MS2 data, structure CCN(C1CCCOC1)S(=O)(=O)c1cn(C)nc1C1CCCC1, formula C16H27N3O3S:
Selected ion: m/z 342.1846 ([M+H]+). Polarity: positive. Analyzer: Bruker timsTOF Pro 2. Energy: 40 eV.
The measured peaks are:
83.0623 : 88
85.0659 : 62
109.0772 : 324
112.1130 : 69
121.9913 : 86
141.0494 : 114
145.0078 : 737
149.1079 : 58
150.0231 : 75
151.0330 : 95
151.1240 : 199
153.0491 : 97
177.0490 : 120
190.0653 : 117
213.0703 : 105
258.1280 : 999
